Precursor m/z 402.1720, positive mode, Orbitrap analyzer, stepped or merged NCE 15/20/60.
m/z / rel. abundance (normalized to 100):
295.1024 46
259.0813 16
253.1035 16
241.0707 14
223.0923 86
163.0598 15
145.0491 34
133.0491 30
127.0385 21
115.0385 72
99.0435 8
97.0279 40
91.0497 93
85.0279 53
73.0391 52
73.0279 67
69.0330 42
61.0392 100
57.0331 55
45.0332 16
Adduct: [M+NH4]+
Formula: C13H24N2O11
Groups: alcohol; glycoside
Name: Macrozamin
Smiles: C[N+]([O-])=NCOC1OC(COC2OCC(O)C(O)C2O)C(O)C(O)C1O
